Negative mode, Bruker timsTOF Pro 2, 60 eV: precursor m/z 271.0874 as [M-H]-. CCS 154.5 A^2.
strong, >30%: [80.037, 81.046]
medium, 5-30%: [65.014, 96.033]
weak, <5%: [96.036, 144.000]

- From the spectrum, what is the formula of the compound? C10H16N4O3S
- Predicted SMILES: Cc1[nH]ncc1S(=O)(=O)N(C)CC(=O)NC1CC1
